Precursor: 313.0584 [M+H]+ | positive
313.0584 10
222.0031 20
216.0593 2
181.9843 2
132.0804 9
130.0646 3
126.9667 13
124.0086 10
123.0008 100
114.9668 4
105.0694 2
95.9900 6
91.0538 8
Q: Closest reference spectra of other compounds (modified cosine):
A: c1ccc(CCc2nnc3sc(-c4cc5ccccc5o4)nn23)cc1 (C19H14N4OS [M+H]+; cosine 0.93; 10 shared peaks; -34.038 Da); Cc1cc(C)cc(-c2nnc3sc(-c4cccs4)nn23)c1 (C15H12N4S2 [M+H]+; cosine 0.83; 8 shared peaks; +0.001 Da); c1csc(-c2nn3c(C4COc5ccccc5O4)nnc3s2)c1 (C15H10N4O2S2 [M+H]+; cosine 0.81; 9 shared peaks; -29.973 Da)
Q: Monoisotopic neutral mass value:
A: 312.0503
Q: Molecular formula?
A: C15H12N4S2
Q: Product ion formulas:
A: 222.0031 C8H6N4S2+, 91.0538 C7H7+
Q: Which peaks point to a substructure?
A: 91.0538 = benzyl/tropylium
Q: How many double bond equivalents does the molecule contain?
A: 12
Q: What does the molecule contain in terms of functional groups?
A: benzene ring; thiophene
Q: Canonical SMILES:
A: C(Cc1ccccc1)c1nnc2sc(-c3cccs3)nn12
Q: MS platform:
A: Orbitrap ID-X
Q: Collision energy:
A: NCE 45
